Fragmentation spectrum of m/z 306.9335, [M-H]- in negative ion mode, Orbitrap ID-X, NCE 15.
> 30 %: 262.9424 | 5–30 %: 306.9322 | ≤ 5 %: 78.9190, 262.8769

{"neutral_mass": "307.9408", "formula": "C9H4BrF3N2O2", "precursor_ion": "C9H3BrF3N2O2-", "groups": "carboxylic acid; pyridine; imidazole; trifluoromethyl; aryl bromide", "smiles": "O=C(O)c1cn2cc(Br)cc(C(F)(F)F)c2n1"}
